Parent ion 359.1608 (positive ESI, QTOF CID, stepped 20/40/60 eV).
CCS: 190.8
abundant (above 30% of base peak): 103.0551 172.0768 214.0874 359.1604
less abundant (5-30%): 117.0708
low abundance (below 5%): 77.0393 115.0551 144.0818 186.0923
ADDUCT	[M+H]+
NEUTRAL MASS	358.1529
CANDIDATE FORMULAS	C14H25F3N2O3S (-0.8 ppm), C19H22N2O5 (+1.8 ppm), C15H29F2O3PS (-2.2 ppm); 76 CHNOPSFCl formulas within 10 ppm
FORMULA	C19H22N2O5
FRAGMENTS	214.0874 C13H12NO2+; 172.0768 C11H10NO+; 144.0818 C10H10N+; 77.0393 C6H5+
GROUPS	carboxylic acid; amide; benzene ring; morpholine
SMILES	Cc1nc(CCC(=O)N2CCOC(CC(=O)O)C2)oc1-c1ccccc1
